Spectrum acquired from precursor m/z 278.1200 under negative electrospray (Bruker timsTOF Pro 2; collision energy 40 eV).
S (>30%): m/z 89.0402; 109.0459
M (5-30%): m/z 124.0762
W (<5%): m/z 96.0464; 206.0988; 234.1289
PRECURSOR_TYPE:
[M-H]-
Possible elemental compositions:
C15H18FNO3 (+0.7 ppm), C10H19ClFN5O (+3.8 ppm), C10H22ClN5S (-4.2 ppm); 18 CHNOPSFCl formulas within 10 ppm
Which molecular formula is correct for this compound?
C15H18FNO3
Lost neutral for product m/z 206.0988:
C3H4O2
Inferred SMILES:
Cc1c(F)cccc1C(=O)N1CCC(CC(=O)O)CC1
